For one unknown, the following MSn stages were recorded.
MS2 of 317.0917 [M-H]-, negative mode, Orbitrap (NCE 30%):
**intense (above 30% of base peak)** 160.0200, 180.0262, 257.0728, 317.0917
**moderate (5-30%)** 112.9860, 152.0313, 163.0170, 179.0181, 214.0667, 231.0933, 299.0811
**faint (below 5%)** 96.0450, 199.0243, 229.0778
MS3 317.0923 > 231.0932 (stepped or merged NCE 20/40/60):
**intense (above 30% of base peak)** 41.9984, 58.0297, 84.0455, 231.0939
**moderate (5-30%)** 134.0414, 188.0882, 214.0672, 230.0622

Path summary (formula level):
C14H13F4N2O2- -(CHF3O)-> C13H12FN2O-
Question: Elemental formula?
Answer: C14H14F4N2O2
Question: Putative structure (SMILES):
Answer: O=C1CCCC(C(=O)NCc2ccc(F)cc2C(F)(F)F)N1
